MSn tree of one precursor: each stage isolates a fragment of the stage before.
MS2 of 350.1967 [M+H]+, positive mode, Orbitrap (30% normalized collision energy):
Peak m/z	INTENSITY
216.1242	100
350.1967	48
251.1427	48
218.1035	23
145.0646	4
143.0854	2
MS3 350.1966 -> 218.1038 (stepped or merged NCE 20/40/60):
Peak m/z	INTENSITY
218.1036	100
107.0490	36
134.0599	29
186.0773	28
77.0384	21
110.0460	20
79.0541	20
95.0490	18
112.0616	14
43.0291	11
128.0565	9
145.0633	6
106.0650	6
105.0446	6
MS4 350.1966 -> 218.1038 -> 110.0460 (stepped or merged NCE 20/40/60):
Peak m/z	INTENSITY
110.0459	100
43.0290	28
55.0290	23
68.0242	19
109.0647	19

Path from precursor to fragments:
C20H24N5O+ -(C10H12)-> C10H12N5O+ -(C7H8O)-> C3H4N5+
{"formula": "C20H23N5O", "smiles": "CCc1ccc(C2CC(c3ccccc3OC)n3nc(N)nc3N2)cc1"}
